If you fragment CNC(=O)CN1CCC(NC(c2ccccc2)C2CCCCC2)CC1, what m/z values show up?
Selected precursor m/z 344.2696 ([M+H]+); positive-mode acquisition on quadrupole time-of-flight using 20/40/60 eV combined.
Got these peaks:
+++ (over 30%): 91.0549 / 344.2706 / 172.1449. ++ (5 to 30%): 173.1330 / 155.1185 / 105.0705 / 96.0817 / 95.0862.
